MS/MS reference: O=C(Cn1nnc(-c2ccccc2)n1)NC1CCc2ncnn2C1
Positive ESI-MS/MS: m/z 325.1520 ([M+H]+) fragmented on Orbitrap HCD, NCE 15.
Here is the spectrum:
122.0713 ... 1000, 149.0824 ... 79, 163.0980 ... 177, 165.0773 ... 55, 167.0929 ... 22, 176.0934 ... 43, 194.1039 ... 37, 297.1462 ... 838, 325.1524 ... 138
